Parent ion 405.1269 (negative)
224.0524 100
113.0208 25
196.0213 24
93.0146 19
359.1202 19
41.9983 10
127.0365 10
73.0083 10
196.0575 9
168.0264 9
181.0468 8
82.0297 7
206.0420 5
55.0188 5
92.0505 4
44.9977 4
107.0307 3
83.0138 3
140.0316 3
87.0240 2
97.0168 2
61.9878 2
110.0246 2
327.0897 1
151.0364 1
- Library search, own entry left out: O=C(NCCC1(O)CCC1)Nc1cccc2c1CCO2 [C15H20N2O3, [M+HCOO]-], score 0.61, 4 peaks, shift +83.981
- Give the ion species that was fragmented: [M+HCOO]-
- Which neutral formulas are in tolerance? C10H20F3N6O3P (+0.1 ppm), C11H20ClF3N6O2 (-0.4 ppm), C19H18F2N2O3 (+0.4 ppm), C11H25N2O9P (-3.0 ppm), C9H19F3N8O2S (-4.7 ppm); 47 CHNOPSFCl formulas within 5 ppm
- Deduce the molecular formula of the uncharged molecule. C19H18F2N2O3
- Note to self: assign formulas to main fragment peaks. 224.0524 C11H8F2NO2-, 113.0208 C6H3F2-, 93.0146 C6H2F-
- Elucidated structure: COc1ccc(N2CC(C(=O)NCc3cc(F)cc(F)c3)CC2=O)cc1
- Which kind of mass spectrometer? Orbitrap ID-X, MSn scans merged into one pseudo-MS2
- CE: stepped or merged NCE 15/20/40/60
